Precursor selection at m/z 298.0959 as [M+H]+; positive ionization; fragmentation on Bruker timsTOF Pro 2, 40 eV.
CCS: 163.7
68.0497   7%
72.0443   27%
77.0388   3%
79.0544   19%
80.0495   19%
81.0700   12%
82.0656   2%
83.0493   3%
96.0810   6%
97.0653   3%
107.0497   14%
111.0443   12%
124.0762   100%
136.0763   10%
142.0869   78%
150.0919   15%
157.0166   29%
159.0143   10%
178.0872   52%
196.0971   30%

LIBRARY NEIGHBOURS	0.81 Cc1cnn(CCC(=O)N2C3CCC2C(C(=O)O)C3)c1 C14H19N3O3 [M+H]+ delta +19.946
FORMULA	C13H16ClN3O3
FRAGMENTS	178.0872 C10H12NO2+, 142.0869 C7H12NO2+, 124.0762 C7H10NO+
SMILES	O=C(O)C1CC2CCC1N2C(=O)CCn1cc(Cl)cn1
NAME	7-[3-(4-chloro-1H-pyrazol-1-yl)propanoyl]-7-azabicyclo[2.2.1]heptane-2-carboxylic acid
